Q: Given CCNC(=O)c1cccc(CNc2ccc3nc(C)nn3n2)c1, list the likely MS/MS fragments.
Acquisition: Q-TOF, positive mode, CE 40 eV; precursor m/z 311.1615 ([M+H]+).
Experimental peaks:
mz,intensity,formula
90.047,84,C7H6+
91.054,93,C7H7+
115.054,93,
119.051,217,C8H7O+
131.074,231,C9H9N+
135.067,115,C6H7N4+
142.066,163,C10H8N+
149.070,87,C8H9N2O+
160.062,163,C7H6N5+
162.078,603,C7H8N5+
168.069,162,
169.076,257,
183.092,88,
195.083,144,
238.109,99,C13H12N5+
266.105,999,C14H12N5O+
